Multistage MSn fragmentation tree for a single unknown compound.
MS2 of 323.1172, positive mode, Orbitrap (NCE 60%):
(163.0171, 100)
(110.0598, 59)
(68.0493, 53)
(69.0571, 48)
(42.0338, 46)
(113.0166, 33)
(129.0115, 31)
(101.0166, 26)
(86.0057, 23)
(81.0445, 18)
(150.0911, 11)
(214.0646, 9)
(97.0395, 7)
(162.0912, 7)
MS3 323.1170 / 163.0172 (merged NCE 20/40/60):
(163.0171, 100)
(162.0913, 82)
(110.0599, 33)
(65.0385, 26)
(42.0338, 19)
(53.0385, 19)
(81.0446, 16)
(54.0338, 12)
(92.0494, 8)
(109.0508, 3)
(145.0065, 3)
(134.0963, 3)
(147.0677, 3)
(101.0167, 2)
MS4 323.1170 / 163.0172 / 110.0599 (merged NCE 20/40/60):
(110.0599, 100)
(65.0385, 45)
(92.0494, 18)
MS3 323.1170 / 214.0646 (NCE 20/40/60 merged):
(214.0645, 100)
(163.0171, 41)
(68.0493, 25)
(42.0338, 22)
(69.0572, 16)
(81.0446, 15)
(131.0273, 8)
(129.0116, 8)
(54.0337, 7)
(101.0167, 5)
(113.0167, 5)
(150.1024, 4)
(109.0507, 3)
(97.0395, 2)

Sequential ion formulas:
C14H19N4O3S+, minus C6H7NO gives C8H12N3O2S+
{"adduct": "[M+H]+", "formula": "C14H18N4O3S", "smiles": "S(=O)(=O)(c1cn(C)cn1)N1CCC(Oc2ccc(C)cn2)C1"}
